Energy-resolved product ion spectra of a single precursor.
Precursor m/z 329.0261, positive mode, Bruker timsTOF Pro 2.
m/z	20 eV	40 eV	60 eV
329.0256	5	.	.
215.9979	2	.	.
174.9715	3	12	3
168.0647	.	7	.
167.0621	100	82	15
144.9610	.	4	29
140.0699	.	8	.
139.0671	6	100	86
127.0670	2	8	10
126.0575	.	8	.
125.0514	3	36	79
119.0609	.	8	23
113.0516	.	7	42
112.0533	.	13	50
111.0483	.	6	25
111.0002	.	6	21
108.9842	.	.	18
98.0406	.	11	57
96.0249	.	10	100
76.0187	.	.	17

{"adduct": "[M+H]+", "fragments": "174.9715 C7H5Cl2O+, 144.9610 C6H3Cl2+, 139.0671 C7H8FN2+, 125.0514 C6H6FN2+, 119.0609 C7H7N2+, 113.0516 C5H6FN2+, 108.9842 C6H2Cl+, 98.0406 C5H5FN+", "formula": "C14H11Cl2FN2O2", "smiles": "CN(C(=O)COc1ccc(Cl)cc1Cl)c1ncccc1F"}
